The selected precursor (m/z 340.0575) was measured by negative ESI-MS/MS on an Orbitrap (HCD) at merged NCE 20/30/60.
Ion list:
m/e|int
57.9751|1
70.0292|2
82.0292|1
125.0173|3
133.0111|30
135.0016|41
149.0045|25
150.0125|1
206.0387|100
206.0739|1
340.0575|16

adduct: [M-H]-
precursor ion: C17H14N3OS2-
fragments: 206.0387 C9H8N3OS-, 135.0016 C6H3N2S-, 133.0111 C8H5S-
formula: C17H15N3OS2
smiles: CC(O)(CNc1nc2cnccc2s1)c1cc2ccccc2s1
